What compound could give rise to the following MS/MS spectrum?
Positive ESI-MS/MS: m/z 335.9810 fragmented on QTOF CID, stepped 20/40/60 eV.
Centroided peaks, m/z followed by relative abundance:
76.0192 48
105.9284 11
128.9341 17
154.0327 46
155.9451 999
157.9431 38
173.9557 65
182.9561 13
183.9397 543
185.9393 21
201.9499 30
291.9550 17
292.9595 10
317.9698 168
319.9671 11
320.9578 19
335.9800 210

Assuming [M+H]+, subtracting the adduct gives 335.9810 - 1.0073 = 334.9737 Da for the neutral.
Elemental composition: C13H10BrN3OS, +2.8 ppm, RDBE 10.
Identify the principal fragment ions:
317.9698 C13H9BrN3S+, loss of water (H2O)
183.9397 C6H3BrNO+, loss of C7H8N2S
155.9451 C5H3BrN+, loss of C8H8N2OS
154.0327 C7H8NOS+, loss of C6H3BrN2
76.0192 C5H2N+, loss of C8H9BrN2OS
Cleaved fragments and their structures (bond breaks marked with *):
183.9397 *C(=O)c1ccc(Br)cn1
155.9451 *c1ccc(Br)cn1
154.0327 *C(=O)Nc1sc(CC)cc1*
76.0192 *c1ccc(*)nc1
Annotation: CCc1cc(C#N)c(NC(=O)c2ccc(Br)cn2)s1, C13H10BrN3OS
